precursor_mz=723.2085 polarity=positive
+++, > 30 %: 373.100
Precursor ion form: [2M+Na]+
Theoretical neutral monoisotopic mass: 350.1103
Which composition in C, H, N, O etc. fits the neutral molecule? C15H13F3N6O
Instrument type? Bruker timsTOF Pro 2
CE: 20/40/60 eV combined
CCS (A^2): 232.6
